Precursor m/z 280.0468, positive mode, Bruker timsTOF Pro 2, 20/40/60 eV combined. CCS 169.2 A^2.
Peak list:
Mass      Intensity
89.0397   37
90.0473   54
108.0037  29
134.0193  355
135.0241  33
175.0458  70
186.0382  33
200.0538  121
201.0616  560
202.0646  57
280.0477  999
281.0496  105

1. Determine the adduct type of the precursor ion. [M+H]+
2. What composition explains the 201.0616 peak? C12H11NS+
3. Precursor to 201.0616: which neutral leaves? CH3O2S
4. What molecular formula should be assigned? C13H13NO2S2
5. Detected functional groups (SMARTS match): benzene ring, thiazole
6. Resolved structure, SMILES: CS(=O)(=O)c1ccc(-c2csc(C3CC3)n2)cc1
